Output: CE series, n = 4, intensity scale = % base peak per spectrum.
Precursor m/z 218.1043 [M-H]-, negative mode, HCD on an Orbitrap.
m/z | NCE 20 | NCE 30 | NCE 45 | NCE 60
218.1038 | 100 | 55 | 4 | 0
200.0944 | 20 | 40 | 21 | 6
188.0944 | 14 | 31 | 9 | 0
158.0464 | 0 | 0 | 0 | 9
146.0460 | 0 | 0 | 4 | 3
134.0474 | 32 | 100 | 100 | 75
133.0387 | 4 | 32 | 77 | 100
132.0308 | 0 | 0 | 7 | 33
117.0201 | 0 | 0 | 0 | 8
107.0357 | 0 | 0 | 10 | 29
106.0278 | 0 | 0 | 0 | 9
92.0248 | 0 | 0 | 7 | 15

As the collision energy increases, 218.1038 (C10H12N5O-) gives way to 133.0387 (C5H3N5-) as the dominant ion.
Formula	C10H13N5O
Class	Imidazopyrimidines
Smiles	CC(=CCNc1ncnc2nc[nH]c12)CO
Name	trans-Zeatin
